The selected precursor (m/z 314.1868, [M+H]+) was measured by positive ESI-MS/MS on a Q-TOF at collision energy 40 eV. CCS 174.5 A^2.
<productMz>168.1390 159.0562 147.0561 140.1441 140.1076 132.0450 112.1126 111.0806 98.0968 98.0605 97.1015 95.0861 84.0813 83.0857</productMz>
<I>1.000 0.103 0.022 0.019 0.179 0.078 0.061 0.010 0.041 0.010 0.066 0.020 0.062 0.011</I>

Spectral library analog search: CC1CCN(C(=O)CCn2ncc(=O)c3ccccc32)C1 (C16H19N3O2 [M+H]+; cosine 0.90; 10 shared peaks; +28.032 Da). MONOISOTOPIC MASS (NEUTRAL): 313.1790. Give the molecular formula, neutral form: C18H23N3O2. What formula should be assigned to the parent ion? C18H24N3O2+. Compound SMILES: CC1CCCN(C(=O)CCn2ncc(=O)c3ccccc32)CC1.
